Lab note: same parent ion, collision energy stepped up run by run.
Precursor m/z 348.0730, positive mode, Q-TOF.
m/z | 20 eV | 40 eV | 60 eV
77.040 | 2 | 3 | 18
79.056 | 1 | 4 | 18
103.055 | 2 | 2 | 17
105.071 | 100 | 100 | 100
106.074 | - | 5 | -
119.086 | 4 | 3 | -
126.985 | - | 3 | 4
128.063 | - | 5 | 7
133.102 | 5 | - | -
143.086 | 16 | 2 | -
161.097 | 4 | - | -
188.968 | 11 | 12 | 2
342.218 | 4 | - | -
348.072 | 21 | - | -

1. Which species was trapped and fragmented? [M+H]+
2. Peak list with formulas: 188.968 C6H5O3S2+, 143.086 C11H11+, 105.071 C8H9+, 103.055 C8H7+, 79.056 C6H7+, 77.040 C6H5+
3. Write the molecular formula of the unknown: C17H17NO3S2
4. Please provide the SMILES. C#CCN(Cc1ccc(C)cc1)C(=O)c1sccc1S(C)(=O)=O
5. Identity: 3-methanesulfonyl-N-[(4-methylphenyl)methyl]-N-(prop-2-yn-1-yl)thiophene-2-carboxamide
